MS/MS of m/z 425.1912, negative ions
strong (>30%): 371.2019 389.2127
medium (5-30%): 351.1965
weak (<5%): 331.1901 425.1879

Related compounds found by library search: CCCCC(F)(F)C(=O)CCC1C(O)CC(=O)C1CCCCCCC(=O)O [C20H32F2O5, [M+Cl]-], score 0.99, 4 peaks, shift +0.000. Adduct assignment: [M+Cl]-. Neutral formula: C20H32F2O5. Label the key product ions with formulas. 389.2127 C20H31F2O5-; 351.1965 C20H28FO4-; 331.1901 C20H27O4-. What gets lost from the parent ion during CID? ClH (hydrogen chloride) to 389.2127. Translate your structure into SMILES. O1C2CC(=O)C(CCCCCCC(=O)O)C2CCC1(O)C(F)(F)CCCC. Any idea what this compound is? Lubiprostone. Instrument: Orbitrap ID-X. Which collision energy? NCE 15.
